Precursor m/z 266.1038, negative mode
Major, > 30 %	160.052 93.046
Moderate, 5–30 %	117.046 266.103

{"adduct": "[M-H]-", "candidate_formulas": "C13H17NO5 (+1.5 ppm), C10H18FNO6 (-2.8 ppm), C14H13N5O (-3.5 ppm), C6H15ClFN9 (-4.6 ppm), C8H18ClN5O3 (+4.7 ppm); 13 CHNOPSFCl formulas within 10 ppm", "formula": "C14H13N5O", "smiles": "O=C(c1cnn2ccccc12)N1CCc2nc[nH]c2C1", "instrument": "Bruker timsTOF Pro 2", "collision_energy": "20 eV", "ccs": "161.6"}
